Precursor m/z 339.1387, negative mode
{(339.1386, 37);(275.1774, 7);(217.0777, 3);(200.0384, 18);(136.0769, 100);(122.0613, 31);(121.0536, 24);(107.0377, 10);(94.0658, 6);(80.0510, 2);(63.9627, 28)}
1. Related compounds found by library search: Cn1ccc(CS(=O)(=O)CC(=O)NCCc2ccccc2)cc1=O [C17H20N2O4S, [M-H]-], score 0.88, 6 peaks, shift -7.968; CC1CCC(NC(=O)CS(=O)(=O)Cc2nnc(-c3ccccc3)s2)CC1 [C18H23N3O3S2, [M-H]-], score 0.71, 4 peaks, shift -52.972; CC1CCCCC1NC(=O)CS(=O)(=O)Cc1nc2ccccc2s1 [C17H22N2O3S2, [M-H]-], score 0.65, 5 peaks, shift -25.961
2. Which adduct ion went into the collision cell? [M-H]-
3. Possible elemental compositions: C16H24N2O4S (+0.9 ppm), C19H21ClN4 (+1.5 ppm), C16H22ClFN4O (-1.9 ppm); 58 CHNOPSFCl formulas within 10 ppm
4. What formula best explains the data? C16H24N2O4S
5. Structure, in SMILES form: Cn1ccc(CS(=O)(=O)CC(=O)NCC2CCCCC2)cc1=O
6. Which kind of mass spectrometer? Bruker timsTOF Pro 2
7. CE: 20/40/60 eV combined
8. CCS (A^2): 182.8
